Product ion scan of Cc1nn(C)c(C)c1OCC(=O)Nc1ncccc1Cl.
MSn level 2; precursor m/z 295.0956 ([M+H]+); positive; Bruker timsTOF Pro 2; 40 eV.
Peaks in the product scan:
- Dominant [>30%]: 128.0141,127.0872 [C6H11N2O+],169.0168 [C7H6ClN2O+],141.0220 [C6H6ClN2+]
- Intermediate [5-30%]: 98.0605
Collision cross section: 168.6
